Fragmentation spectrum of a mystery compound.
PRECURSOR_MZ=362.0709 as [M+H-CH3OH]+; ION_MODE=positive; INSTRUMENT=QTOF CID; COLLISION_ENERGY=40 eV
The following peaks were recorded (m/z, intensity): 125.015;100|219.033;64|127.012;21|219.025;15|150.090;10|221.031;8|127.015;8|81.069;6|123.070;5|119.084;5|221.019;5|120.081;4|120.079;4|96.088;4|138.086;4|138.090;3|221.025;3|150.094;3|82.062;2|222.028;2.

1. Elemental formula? C18H20ClN3O3S
2. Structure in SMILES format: COC(=O)C1(NC(=O)c2cnn(Cc3ccccc3Cl)c2)CCSCC1
3. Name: methyl 4-{1-[(2-chlorophenyl)methyl]-1H-pyrazole-4-amido}thiane-4-carboxylate
